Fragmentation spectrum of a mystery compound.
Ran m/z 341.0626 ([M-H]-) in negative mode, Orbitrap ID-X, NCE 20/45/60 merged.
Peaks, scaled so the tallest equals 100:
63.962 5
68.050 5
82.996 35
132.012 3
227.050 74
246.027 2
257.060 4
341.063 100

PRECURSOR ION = C14H17N2O4S2-
FRAGMENTS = 257.060 C10H13N2O4S-, 227.050 C9H11N2O3S-, 82.996 C4H3S-, 68.050 C4H6N-, 63.962 O2S-
FORMULA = C14H18N2O4S2
GROUPS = sulfonamide; thiophene
SMILES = Cc1noc(C)c1S(=O)(=O)NC1(c2cccs2)CCOCC1
